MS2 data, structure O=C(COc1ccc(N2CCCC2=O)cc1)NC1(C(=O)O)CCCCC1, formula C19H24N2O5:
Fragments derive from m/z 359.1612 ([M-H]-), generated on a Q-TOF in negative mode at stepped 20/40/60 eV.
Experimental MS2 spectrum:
- Dominant (> 30 %): 176.072 / 359.161
- Intermediate (5–30 %): 107.038 / 142.087 / 182.082
- Minor (≤ 5 %): 134.025 / 152.072
Ion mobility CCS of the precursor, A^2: 193.1
